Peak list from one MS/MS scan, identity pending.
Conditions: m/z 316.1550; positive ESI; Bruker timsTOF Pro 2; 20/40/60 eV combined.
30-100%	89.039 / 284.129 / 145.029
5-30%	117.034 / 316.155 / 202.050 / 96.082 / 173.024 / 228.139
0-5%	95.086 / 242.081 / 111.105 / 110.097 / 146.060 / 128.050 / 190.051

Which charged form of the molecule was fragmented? [M+H]+
Based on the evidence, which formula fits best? C18H21NO4
Structure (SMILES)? COC1CCN(C(=O)c2cc3ccccc3c(=O)o2)CC1(C)C
